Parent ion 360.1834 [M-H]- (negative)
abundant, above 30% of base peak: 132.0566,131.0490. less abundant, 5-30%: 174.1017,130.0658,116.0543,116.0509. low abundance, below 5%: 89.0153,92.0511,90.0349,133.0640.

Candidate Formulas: C21H23N5O (+1.2 ppm), C11H29FN5O5P (+4.5 ppm), C19H33Cl2NO (-9.0 ppm); 43 CHNOPSFCl formulas within 10 ppm
Formula: C21H23N5O
Precursor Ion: C21H22N5O-
Rdbe: 13
Groups: amide, benzene ring, pyridine, indole, pyrazole
Smiles: Cc1nc2c(cnn2C(C)C)cc1C(=O)NCCc1c[nH]c2ccccc12
Instrument: Bruker timsTOF Pro 2
Collision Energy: 60 eV
Ccs: 192.3
